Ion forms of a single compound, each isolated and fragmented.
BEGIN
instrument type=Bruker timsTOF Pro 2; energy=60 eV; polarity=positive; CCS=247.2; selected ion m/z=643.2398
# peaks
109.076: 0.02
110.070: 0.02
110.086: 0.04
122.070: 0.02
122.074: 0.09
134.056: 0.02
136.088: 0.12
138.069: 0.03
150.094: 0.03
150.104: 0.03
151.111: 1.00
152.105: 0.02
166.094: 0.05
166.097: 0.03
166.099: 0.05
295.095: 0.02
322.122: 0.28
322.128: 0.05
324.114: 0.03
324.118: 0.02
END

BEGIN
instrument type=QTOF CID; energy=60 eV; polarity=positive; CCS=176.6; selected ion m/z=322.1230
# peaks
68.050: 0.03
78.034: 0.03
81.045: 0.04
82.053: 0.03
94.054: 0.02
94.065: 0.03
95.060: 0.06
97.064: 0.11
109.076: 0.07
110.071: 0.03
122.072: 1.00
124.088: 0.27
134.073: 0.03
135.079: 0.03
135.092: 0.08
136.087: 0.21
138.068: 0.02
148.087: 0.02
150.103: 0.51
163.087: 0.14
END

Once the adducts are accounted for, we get 321.1163 from 643.2398 as [2M+H]+; 321.1157 from 322.1230 as [M+H]+.
1. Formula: C15H19N3O3S
2. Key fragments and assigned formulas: from the [M+H]+ precursor, 150.103 C8H12N3+, 136.087 C7H10N3+, 135.092 C8H11N2+, 124.088 C6H10N3+, 122.072 C6H8N3+
3. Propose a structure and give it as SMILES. COc1cccc(S(=O)(=O)Cc2nnc(C3CCC3)n2C)c1
